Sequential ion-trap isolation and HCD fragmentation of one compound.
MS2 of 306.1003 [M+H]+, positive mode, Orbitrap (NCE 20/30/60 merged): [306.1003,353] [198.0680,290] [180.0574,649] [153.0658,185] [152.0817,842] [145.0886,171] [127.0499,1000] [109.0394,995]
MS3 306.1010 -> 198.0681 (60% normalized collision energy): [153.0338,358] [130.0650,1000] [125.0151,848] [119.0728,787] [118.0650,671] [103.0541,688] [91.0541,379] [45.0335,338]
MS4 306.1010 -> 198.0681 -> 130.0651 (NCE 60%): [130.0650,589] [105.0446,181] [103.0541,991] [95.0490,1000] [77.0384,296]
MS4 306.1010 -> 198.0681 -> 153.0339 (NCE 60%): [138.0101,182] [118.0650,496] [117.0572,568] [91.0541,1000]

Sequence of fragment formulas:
C15H17ClN3O2+ -(C5H4N2O)-> C10H13ClNO+ -(CH5ClO)-> C9H8N+
C15H17ClN3O2+ -(C5H4N2O)-> C10H13ClNO+ -(C2H5O)-> C8H8ClN+
- Provide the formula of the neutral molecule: C15H16ClN3O2
- Candidate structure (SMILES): Cc1cc(C(=O)N2CCOC(c3ccc(Cl)cc3)C2)n[nH]1
